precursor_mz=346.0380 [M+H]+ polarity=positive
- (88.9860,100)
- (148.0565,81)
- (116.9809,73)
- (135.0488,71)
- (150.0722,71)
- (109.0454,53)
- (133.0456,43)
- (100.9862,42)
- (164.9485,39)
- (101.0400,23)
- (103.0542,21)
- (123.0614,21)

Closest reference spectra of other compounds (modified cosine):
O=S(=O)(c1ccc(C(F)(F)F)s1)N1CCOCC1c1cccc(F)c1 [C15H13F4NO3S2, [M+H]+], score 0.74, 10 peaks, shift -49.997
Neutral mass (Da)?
345.0305
Which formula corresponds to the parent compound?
C14H13F2NO3S2
Best-matching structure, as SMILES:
O=S(=O)(c1sccc1F)N1CCOCC1c1cccc(F)c1
Instrument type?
Bruker timsTOF Pro 2
Which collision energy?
60 eV
CCS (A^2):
167.1
